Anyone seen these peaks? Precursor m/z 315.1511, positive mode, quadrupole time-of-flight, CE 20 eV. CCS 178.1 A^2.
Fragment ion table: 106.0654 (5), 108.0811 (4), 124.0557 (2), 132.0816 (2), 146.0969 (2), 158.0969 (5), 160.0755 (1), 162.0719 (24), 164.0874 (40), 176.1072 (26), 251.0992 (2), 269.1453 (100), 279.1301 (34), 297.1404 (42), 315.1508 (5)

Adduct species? [M+H]+
State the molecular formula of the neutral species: C18H19FN2O2
Enter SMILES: O=C1C(Nc2cccc(CO)c2)CCCN1c1cccc(F)c1
